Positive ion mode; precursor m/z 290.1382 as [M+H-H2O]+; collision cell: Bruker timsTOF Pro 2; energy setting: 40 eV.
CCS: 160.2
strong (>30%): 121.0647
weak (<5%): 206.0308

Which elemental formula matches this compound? C16H21NO5. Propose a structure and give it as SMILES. Cc1ccccc1OCCCC(=O)N1CCOCC1C(=O)O.
